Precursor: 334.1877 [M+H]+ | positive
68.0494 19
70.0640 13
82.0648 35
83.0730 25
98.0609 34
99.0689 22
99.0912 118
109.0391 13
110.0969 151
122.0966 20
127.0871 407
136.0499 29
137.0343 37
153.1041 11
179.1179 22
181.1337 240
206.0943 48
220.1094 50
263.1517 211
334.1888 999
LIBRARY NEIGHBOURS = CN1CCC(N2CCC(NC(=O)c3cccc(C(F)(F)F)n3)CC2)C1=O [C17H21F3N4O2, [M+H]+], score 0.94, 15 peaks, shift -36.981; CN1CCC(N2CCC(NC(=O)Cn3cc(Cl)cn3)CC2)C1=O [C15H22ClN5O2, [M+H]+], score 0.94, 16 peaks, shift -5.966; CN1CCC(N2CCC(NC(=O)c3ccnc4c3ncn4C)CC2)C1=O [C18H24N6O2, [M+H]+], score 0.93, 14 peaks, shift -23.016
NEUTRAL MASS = 333.1801
FORMULA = C16H23N5O3
FRAGMENTS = 263.1517 C13H19N4O2+, 220.1094 C11H14N3O2+, 206.0943 C10H12N3O2+, 181.1337 C10H17N2O+, 137.0343 C6H5N2O2+, 127.0871 C6H11N2O+, 110.0969 C7H12N+, 99.0912 C5H11N2+
SMILES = C1CN(C)C(=O)C1N1CCC(NC(=O)c2cncc(OC)n2)CC1
INSTRUMENT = Bruker timsTOF Pro 2
COLLISION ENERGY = stepped 20/40/60 eV
CCS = 182.3
